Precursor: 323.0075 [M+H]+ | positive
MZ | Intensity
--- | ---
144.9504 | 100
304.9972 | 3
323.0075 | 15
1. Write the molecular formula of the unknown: C14H11ClN2OS2
2. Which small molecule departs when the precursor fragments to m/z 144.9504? C9H10N2S
3. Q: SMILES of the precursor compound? CCc1cccc2sc(NC(=O)c3ccc(Cl)s3)nc12
4. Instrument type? Orbitrap ID-X
5. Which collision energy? 30% (normalized)
